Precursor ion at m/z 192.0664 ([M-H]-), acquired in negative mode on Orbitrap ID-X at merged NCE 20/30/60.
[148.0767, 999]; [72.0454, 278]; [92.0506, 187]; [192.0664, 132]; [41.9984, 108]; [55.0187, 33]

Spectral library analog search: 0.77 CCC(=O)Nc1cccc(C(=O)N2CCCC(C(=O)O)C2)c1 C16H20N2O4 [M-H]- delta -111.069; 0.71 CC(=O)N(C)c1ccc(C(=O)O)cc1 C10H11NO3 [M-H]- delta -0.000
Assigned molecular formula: C10H11NO3
Which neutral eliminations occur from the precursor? CO2 (carbon dioxide) to 148.0767
What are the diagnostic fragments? 41.9984 = cyanate
Molecular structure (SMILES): CCC(=O)Nc1cccc(C(=O)O)c1
